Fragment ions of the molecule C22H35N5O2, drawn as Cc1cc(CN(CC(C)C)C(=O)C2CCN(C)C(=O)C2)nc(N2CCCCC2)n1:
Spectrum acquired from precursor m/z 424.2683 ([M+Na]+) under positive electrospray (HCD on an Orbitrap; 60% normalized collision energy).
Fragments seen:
m/z  Intensität  Zuordnung
57.0696  436  C4H9+
84.0805  336  C5H10N+
124.0502  999
